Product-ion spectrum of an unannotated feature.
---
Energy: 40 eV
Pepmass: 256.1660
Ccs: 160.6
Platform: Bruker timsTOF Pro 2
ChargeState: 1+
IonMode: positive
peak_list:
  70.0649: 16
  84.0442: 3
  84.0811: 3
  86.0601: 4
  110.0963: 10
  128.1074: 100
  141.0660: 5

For [M+H]+ the neutral molecule weighs 256.1660 - 1.0073 = 255.1587.
Note: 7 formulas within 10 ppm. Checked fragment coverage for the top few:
C12H21N3O3 +1.7 ppm, 100%
C10H18FN7 -8.0 ppm, 97%
C12H21F4N -9.0 ppm, 14%
m/z 141.0660 fits C12H21N3O3 (as C6H9N2O2+) and rules out C10H18FN7.
Fragments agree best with C12H21N3O3, which has 4 rings plus double bonds and a +1.7 ppm error.
Going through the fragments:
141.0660 C6H9N2O2+, loss of C6H13NO
128.1074 C7H14NO+, loss of C5H8N2O2
110.0963 C7H12N+, loss of C5H10N2O3
86.0601 C4H8NO+, loss of C8H14N2O2
84.0811 C5H10N+, loss of C7H12N2O3
84.0442 C4H6NO+, loss of C8H16N2O2
70.0649 C4H8N+, loss of C8H14N2O3
Substructures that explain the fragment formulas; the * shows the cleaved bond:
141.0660 *CC(=O)NC(=O)NC1CC1
128.1074 *CN1CC(C)OC(C)C1
86.0601 *C(=O)NC1CC1
84.0442 *C(=O)NC1CC1
Correct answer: CC1CN(CC(=O)NC(=O)NC2CC2)CC(C)O1 with formula C12H21N3O3
